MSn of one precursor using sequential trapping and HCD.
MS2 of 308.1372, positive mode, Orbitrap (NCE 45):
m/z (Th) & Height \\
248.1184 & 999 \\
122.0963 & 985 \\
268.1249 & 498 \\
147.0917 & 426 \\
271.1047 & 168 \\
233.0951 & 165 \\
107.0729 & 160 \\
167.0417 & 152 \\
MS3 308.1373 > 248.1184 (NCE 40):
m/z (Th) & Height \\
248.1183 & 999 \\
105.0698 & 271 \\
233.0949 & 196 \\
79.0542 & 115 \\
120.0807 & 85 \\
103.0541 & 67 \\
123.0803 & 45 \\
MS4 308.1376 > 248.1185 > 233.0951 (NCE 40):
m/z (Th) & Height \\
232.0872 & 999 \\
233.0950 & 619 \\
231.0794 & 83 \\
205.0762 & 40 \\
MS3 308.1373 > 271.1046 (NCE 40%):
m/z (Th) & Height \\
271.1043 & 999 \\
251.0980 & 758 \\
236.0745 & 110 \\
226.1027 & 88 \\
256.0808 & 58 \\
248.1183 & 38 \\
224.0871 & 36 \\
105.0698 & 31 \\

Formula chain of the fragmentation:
C16H17F3N3+ -(F3H3)-> C16H14N3+ -(CH3)-> C15H11N3+
C16H17F3N3+ -(FH4N)-> C16H13F2N2+
Q: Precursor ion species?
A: [M+H]+
Q: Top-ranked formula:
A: C16H16F3N3
Q: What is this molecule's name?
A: 1A-116
Q: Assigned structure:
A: Cc1cc(C)cc(NC(N)=Nc2ccccc2C(F)(F)F)c1
